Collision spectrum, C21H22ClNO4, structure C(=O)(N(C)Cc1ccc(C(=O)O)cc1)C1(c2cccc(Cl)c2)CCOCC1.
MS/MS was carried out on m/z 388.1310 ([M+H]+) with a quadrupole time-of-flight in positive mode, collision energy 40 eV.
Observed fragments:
large (> 30 %): 125.015; 139.030; 151.032; 165.048; 177.047
medium (5–30 %): 102.047; 129.071; 130.081; 133.050; 135.042; 141.071; 148.077; 149.015; 167.028; 195.058; 195.062
Ion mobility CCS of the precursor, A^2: 189.8
